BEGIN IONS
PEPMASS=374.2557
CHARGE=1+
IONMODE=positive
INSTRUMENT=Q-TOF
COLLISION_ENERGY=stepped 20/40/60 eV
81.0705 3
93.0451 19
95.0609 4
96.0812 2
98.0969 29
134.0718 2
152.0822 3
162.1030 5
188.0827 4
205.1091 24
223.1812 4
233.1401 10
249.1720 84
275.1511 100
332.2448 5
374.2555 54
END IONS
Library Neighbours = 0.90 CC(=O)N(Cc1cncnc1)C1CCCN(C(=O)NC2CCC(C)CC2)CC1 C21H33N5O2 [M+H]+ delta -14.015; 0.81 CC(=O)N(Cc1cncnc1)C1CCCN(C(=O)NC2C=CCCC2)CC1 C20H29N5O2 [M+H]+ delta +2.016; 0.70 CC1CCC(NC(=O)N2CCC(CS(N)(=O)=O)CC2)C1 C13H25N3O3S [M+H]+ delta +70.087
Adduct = [M+H]+
Formula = C20H31N5O2
Smiles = CC(=O)N(Cc1cncnc1)C1CCCN(C(=O)NCC2CCCC2)CC1
